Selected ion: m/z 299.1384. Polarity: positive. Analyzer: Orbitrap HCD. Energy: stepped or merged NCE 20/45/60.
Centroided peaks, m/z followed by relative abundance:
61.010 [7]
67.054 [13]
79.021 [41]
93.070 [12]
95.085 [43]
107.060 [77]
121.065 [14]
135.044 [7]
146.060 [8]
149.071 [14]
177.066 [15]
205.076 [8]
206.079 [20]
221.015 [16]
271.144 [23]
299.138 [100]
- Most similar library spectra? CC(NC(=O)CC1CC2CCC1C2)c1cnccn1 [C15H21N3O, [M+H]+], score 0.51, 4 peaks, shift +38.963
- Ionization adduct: [M+H-H2O]+
- Which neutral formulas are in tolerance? C13H24F3O3P (+0.5 ppm), C17H20N2O4 (-2.0 ppm), C8H19F3N8S (+3.6 ppm), C12H23F3N2O2S (-4.9 ppm); 22 CHNOPSFCl formulas within 5 ppm
- Give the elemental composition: C17H20N2O4
- Give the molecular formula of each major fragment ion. 271.144 C16H19N2O2+; 107.060 C6H7N2+; 95.085 C7H11+
- Structure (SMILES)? CC(=O)Nc1ccc(NC(=O)C2CC(C)=CCC2C(=O)O)cc1
